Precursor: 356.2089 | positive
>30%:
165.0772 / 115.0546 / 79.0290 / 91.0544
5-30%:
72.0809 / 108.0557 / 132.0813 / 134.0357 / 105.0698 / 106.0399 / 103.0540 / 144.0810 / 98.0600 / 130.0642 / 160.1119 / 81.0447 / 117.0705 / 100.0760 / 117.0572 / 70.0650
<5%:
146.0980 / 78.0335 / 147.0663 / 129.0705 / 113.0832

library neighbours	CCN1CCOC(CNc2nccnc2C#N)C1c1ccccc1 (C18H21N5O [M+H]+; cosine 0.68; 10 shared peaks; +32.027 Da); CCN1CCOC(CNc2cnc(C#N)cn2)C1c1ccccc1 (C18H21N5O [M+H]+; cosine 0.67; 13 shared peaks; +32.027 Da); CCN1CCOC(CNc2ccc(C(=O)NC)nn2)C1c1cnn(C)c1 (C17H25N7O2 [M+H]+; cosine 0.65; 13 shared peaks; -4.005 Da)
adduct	[M+H]+
candidate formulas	C10H27FN9O2P (+1.9 ppm), C19H25N5O2 (+2.2 ppm), C11H29N7O4S (+4.1 ppm), C14H23F2N9 (-8.0 ppm); 33 CHNOPSFCl formulas within 10 ppm
formula	C19H25N5O2
fragments	165.0772 C7H9N4O+, 115.0546 C9H7+, 91.0544 C7H7+, 79.0290 C4H3N2+, 72.0809 C4H10N+
smiles	CCN1CCOC(CNc2ccc(C(=O)NC)nn2)C1c1ccccc1
instrument	Bruker timsTOF Pro 2
collision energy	60 eV
ccs	187.8
